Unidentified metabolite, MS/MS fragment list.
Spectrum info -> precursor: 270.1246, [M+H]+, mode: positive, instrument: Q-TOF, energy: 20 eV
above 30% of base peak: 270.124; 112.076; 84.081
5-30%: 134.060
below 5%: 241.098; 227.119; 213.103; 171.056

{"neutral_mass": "269.1164", "precursor_ion": "C15H16N3O2+", "fragments": "84.081 C5H10N+", "diagnostic_ions": "84.081 = tetrahydropyridinium (piperidine type)", "formula": "C15H15N3O2", "rdbe": "10", "groups": "secondary amine, benzene ring, piperidine, furan", "smiles": "c1ccc2oc(-c3noc(C4CCCNC4)n3)cc2c1", "name": "3-[3-(1-benzofuran-2-yl)-1,2,4-oxadiazol-5-yl]piperidine"}
